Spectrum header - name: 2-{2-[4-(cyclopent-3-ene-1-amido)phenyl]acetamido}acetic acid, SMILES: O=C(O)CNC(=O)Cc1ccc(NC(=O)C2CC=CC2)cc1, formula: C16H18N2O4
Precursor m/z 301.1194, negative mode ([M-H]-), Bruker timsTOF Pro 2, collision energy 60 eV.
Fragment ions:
**ABUNDANT [above 30% of base peak]** 74.025
**LESS ABUNDANT [5-30%]** 103.043 131.037
